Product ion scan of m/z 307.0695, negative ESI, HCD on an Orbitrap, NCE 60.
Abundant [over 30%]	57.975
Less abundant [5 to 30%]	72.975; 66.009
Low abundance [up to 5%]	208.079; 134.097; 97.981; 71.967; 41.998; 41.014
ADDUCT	[M-H]-
NEUTRAL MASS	308.0766
FORMULA	C13H16N4OS2
FRAGMENTS	72.975 C2HOS-, 57.975 CNS-
GROUPS	amide, thioether, benzene ring
SMILES	CCc1cccc(C)c1NC(=O)CSc1nnc(N)s1
